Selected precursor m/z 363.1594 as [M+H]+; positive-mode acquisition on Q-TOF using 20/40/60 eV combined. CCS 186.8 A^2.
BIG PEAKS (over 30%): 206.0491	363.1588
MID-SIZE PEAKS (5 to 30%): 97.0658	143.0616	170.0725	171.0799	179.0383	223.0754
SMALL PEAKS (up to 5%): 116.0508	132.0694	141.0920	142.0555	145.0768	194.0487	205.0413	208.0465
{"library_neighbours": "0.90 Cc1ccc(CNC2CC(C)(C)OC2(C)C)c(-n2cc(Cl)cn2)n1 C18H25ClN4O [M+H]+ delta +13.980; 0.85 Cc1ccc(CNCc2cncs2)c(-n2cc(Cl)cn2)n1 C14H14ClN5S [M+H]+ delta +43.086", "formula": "C18H23ClN4O2", "rdbe": "9", "smiles": "Cc1ccc(CNC(=O)CCC2CCCOC2)c(-n2cc(Cl)cn2)n1"}
